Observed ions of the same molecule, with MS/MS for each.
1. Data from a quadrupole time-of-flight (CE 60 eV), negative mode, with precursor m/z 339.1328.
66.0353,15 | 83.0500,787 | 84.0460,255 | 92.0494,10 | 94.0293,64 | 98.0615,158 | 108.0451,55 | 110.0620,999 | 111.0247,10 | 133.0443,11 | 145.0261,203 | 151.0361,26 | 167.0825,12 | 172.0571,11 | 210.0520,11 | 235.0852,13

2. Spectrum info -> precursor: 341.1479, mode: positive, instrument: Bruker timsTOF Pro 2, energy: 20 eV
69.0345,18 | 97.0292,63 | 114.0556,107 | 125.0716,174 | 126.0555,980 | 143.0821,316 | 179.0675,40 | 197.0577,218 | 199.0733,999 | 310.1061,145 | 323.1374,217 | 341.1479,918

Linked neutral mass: 340.1401 from 339.1328 as [M-H]-, 340.1406 from 341.1479 as [M+H]+
Chemical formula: C17H19F3N2O2
Q: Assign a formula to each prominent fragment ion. from the [M+H]+ precursor, 323.1374 C17H18F3N2O+; 199.0733 C11H10F3+; 197.0577 C11H8F3+; 143.0821 C6H11N2O2+; 126.0555 C6H8NO2+
Best-matching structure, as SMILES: FC(F)(F)c1ccc(C2CC(NC(=O)C3(C(=O)NC)CC3)C2)cc1
Compound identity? N'1-methyl-N1-[(1r,3r)-3-[4-(trifluoromethyl)phenyl]cyclobutyl]cyclopropane-1,1-dicarboxamide
